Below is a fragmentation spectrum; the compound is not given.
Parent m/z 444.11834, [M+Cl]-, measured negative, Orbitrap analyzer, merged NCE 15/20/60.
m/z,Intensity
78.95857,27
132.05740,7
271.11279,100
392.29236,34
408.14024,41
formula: C24H21F2NO3
name: Ezetimibe
smiles: O=C1C(CCC(O)c2ccc(F)cc2)C(c2ccc(O)cc2)N1c1ccc(F)cc1
